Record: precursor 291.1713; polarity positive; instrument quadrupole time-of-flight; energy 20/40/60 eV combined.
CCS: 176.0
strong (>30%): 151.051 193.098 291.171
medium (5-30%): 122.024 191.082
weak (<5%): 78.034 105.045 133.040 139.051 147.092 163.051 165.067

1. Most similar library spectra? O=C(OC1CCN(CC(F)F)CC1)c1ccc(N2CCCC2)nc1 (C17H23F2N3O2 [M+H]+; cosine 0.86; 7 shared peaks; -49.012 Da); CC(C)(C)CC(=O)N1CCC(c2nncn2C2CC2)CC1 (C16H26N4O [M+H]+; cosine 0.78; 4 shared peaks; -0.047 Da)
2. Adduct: [M+H]+
3. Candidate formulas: C9H22N8OS (+1.0 ppm), C16H22N2O3 (+3.4 ppm), C16H22F4 (-6.0 ppm), C13H26N2O3S (-8.2 ppm), C9H19FN8O2 (+8.7 ppm); 16 CHNOPSFCl formulas within 10 ppm
4. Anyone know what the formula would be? C16H22N2O3
5. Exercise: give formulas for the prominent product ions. 193.098 C10H13N2O2+; 191.082 C10H11N2O2+; 151.051 C7H7N2O2+; 133.040 C7H5N2O+; 122.024 C6H4NO2+
6. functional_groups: ester; methoxy; pyridine; pyrrolidine
7. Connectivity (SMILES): COC1CCCC1OC(=O)c1ccc(N2CCCC2)nc1
